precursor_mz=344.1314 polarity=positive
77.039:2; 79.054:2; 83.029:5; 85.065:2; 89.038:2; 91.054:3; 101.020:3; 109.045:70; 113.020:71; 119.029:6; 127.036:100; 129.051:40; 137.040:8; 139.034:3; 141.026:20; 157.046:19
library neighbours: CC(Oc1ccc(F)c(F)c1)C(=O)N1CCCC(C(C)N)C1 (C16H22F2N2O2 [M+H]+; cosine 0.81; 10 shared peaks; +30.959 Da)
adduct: [M+H]+
candidate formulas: C14H22ClN5OS (+2.2 ppm), C16H19F2NO5 (+2.9 ppm), C12H18FN7O2S (+4.2 ppm), C11H17F4N5O3 (-7.7 ppm); 61 CHNOPSFCl formulas within 10 ppm
formula: C16H19F2NO5
fragments: 127.036 C7H5F2+, 113.020 C6H3F2+, 109.045 C7H6F+
diagnostic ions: 109.045 = fluorobenzyl; 77.039 = phenyl
smiles: CC(Oc1ccc(F)c(F)c1)C(=O)N(CC(=O)O)C1CCOCC1
name: 2-[2-(3,4-difluorophenoxy)-N-(oxan-4-yl)propanamido]acetic acid
instrument: Bruker timsTOF Pro 2
collision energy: 60 eV
ccs: 177.2
